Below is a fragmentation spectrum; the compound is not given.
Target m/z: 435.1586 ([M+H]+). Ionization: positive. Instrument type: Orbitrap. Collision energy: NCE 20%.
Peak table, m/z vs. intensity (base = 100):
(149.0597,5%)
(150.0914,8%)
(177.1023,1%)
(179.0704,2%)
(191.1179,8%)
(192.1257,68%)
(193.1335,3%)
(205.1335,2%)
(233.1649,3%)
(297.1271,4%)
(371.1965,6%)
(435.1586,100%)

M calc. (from [M+H]+): 435.1586 - 1.0073 = 434.1513 Da
Of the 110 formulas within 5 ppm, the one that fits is C21H26N2O6S (+0.4 ppm, RDBE 10).
Explained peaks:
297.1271 C14H21N2O3S+, loss of C7H6O3
192.1257 C11H16N2O+, loss of C10H11O5S
191.1179 C11H15N2O+, loss of C10H12O5S
150.0914 C9H12NO+, loss of C12H15NO5S
149.0597 C9H9O2+, loss of C12H18N2O4S
Annotation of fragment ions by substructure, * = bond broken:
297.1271 *CCCS(=O)(=O)N1CCN(c2cccc(OC)c2)CC1
192.1257 *N1CCN(c2cccc(OC)c2)CC1
191.1179 *N1CCN(c2cccc(OC)c2)CC1
The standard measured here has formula C21H26N2O6S and structure COc1cccc(N2CCN(S(=O)(=O)CCCOc3ccc4c(c3)OCO4)CC2)c1.
